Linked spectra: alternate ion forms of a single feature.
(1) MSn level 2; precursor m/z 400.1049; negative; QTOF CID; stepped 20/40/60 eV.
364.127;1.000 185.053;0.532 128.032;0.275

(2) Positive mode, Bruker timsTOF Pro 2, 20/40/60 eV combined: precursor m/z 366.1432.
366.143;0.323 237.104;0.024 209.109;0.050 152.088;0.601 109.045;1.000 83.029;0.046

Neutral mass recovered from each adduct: 365.1355 from 400.1049 as [M+Cl]-, 365.1359 from 366.1432 as [M+H]+.
formula	C18H18F3N3O2
fragments	from the [M+Cl]- precursor, 364.127 C18H17F3N3O2-; 185.053 C8H7F2N2O-; 128.032 C6H4F2N-
name	N-{[(3,4-difluorophenyl)carbamoyl]methyl}-2-{[(2-fluorophenyl)methyl](methyl)amino}acetamide
smiles	CN(CC(=O)NCC(=O)Nc1ccc(F)c(F)c1)Cc1ccccc1F
